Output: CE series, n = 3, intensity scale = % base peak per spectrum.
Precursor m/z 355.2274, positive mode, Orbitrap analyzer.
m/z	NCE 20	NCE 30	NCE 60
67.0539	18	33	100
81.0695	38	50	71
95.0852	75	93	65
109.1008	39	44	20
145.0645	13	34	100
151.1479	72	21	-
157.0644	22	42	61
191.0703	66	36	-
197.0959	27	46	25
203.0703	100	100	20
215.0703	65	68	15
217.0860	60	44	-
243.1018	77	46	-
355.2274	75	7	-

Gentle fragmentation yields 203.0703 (C12H11O3+) as the main ion, while stronger fragmentation makes 145.0645 (C10H9O+) the main ion.
{"adduct": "[M+H-2H2O]+", "fragments": "243.1018 C15H15O3+; 217.0860 C13H13O3+; 215.0703 C13H11O3+; 203.0703 C12H11O3+; 197.0959 C14H13O+; 191.0703 C11H11O3+; 157.0644 C11H9O+; 151.1479 C11H19+", "formula": "C23H34O5", "class": "Phenoxyacetic acid derivatives", "smiles": "CCCCCC(O)CCC1C(O)CC2Cc3c(cccc3OCC(=O)O)CC21", "name": "Treprostinil"}
